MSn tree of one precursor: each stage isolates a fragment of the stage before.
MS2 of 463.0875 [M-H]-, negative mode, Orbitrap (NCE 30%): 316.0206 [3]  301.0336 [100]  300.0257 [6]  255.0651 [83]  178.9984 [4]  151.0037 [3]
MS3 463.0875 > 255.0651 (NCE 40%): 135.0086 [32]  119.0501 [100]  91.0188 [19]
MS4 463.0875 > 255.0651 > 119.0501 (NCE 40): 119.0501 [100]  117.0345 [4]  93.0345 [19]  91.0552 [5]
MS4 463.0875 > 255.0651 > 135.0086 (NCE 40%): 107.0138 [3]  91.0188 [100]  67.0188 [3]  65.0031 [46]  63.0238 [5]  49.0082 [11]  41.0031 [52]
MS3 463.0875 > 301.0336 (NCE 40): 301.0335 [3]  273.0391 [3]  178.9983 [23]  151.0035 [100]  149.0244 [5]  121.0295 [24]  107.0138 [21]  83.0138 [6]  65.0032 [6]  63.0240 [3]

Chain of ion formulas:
C21H19O12- -(C6H8O8)-> C15H11O4- -(C8H8O)-> C7H3O3-
C21H19O12- -(C6H10O5)-> C15H9O7-
1. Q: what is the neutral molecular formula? C21H20O12
2. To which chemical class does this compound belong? Phenylpropanoids and polyketides > Flavonoids > Flavonoid glycosides
3. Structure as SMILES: O=c1c(O)c(-c2ccc(OC3OC(CO)C(O)C(O)C3O)c(O)c2)oc2cc(O)cc(O)c12
4. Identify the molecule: Spiraeoside
5. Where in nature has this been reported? Allium cepa, Filipendula ulmaria, Pseudognaphalium affine and 4 more
